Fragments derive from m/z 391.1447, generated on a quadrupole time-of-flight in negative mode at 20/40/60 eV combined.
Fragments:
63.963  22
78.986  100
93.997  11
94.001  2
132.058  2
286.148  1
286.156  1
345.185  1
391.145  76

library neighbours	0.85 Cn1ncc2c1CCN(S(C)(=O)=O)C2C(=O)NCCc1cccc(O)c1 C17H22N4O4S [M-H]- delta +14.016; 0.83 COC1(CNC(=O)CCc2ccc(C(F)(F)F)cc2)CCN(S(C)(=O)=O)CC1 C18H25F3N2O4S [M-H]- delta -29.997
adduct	[M-H]-
candidate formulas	C18H24N4O4S (+0.4 ppm), C13H22ClF5N6 (+1.3 ppm), C14H20N10O2S (+7.2 ppm); 130 CHNOPSFCl formulas within 10 ppm
formula	C18H24N4O4S
fragments	93.997 CH4NO2S-, 78.986 CH3O2S-, 63.963 O2S-
rdbe	9
smiles	COc1ccc(C)cc1CNC(=O)C1c2cnn(C)c2CCN1S(C)(=O)=O
